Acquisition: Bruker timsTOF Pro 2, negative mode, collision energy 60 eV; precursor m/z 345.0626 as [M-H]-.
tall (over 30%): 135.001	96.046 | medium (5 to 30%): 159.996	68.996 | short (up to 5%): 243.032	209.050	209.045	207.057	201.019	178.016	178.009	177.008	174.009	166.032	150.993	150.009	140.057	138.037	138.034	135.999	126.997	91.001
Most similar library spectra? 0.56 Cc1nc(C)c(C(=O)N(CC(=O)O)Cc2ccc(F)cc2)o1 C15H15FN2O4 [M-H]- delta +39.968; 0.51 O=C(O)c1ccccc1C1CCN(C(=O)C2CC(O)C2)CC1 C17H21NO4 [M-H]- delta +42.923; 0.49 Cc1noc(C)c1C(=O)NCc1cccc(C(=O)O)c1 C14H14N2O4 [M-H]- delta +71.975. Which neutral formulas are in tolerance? C15H14ClF3N2O2 (+0.8 ppm), C10H14N6O6S (+0.9 ppm), C10H12ClFN8O3 (-1.8 ppm), C11H24ClN2O2PS2 (-1.9 ppm); 113 CHNOPSFCl formulas within 10 ppm. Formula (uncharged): C15H14ClF3N2O2. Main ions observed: 159.996 C9H3ClN-, 96.046 C5H6NO-, 68.996 CF3-. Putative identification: N-[1-(4-chlorophenyl)-3,3,3-trifluoropropyl]-2,4-dimethyl-1,3-oxazole-5-carboxamide. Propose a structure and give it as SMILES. c1cc(C(CC(F)(F)F)NC(=O)c2oc(C)nc2C)ccc1Cl.
